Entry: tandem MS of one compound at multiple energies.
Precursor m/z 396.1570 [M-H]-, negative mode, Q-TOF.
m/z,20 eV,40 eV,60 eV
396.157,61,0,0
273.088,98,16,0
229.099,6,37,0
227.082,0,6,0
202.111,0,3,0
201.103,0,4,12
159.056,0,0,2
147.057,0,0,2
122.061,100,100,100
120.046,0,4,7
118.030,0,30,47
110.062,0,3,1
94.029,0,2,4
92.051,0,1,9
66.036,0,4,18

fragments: 273.088 C14H13N2O4-; 229.099 C13H13N2O2-; 201.103 C12H13N2O-; 122.061 C7H8NO-; 118.030 C7H4NO-; 66.036 C4H4N-
formula: C21H23N3O5
name: 1-[4-(4,5,6,7-tetrahydro-1,2-benzoxazole-3-amido)benzoyl]piperidine-4-carboxylic acid
smiles: O=C(Nc1ccc(C(=O)N2CCC(C(=O)O)CC2)cc1)c1noc2c1CCCC2
